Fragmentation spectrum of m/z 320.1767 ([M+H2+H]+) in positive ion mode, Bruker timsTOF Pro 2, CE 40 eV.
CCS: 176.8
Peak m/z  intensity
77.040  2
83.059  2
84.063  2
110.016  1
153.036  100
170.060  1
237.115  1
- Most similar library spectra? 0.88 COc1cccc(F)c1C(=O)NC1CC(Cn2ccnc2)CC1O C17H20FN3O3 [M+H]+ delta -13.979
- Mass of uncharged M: 317.1540
- Which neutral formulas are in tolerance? C17H20FN3O2 (-0.6 ppm), C8H22F2N7O2P (-0.9 ppm), C9H22ClF2N7O (-1.5 ppm), C15H19F4N3 (+7.1 ppm), C12H26F2NO4P (-9.4 ppm); 30 CHNOPSFCl formulas within 10 ppm
- Molecular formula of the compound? C17H20FN3O2
- Identify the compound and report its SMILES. COc1ccc(C(=O)N2CCCC(n3cc(C)cn3)C2)c(F)c1
